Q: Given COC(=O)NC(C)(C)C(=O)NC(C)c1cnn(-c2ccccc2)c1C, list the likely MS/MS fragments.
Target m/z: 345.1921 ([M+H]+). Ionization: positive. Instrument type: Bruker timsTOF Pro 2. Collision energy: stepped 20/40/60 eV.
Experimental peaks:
• 77.0394 : 39 [C6H5+]
• 116.0708 : 54 [C5H10NO2+]
• 118.0657 : 79
• 143.0725 : 41
• 144.0744 : 46
• 158.0951 : 27
• 159.0924 : 98 [C10H11N2+]
• 169.0768 : 40 [C11H9N2+]
• 170.0841 : 26 [C11H10N2+]
• 185.1080 : 999 [C12H13N2+]
CCS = 185.4
